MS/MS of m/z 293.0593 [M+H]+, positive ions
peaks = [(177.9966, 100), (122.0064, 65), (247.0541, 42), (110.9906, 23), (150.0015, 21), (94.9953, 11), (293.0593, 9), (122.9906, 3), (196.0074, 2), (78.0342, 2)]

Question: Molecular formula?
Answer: C13H12N2O4S
Question: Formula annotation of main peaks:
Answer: 247.0541 C12H11N2O2S+; 177.9966 C8H4NO2S+; 150.0015 C7H4NOS+; 122.0064 C6H4NS+
Question: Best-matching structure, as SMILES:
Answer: O=C(O)C1CCCN1C(=O)c1ncoc1-c1cccs1
Question: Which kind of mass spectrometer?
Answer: Bruker timsTOF Pro 2
Question: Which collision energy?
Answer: stepped 20/40/60 eV
Question: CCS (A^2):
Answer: 158.2
